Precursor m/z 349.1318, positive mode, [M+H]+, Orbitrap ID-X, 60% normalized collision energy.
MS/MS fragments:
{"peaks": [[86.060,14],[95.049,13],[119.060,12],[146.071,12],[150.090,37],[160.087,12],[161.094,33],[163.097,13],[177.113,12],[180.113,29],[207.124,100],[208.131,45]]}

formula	C16H20N4O3S
smiles	Cc1cc(N2CCOCC2)nc(CNS(=O)(=O)c2ccccc2)n1
